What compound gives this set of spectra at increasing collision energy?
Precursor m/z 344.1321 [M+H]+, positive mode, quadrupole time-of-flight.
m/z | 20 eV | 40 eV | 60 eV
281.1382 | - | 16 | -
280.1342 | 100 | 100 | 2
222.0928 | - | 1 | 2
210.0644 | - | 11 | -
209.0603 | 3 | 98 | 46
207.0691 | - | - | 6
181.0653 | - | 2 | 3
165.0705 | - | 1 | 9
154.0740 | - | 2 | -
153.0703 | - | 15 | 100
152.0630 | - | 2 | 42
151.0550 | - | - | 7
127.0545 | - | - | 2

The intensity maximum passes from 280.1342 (C18H18NO2+) at low energy to 153.0703 (C12H9+) at high energy.
Major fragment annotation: 280.1342 C18H18NO2+, 209.0603 C14H9O2+, 153.0703 C12H9+, 152.0630 C12H8+. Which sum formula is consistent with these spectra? C19H21NO3S. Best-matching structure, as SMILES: c1cc2ccccc2c2oc(C(=O)N(C)C(C)CS(C)=O)c(C)c12. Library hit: N-(1-methanesulfinylpropan-2-yl)-N,3-dimethylnaphtho[1,2-b]furan-2-carboxamide.
